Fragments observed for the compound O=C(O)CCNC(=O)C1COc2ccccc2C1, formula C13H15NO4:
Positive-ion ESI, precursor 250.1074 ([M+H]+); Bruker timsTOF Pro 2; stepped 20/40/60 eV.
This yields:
| m/z | rel. int. | ion |
|---|---|---|
| 77.039 | 155 | C6H5+ |
| 79.055 | 127 | C6H7+ |
| 103.055 | 196 | C8H7+ |
| 105.071 | 761 | C8H9+ |
| 133.066 | 999 | C9H9O+ |
| 161.060 | 207 | C10H9O2+ |
| 190.087 | 418 | C11H12NO2+ |
| 232.097 | 460 | C13H14NO3+ |
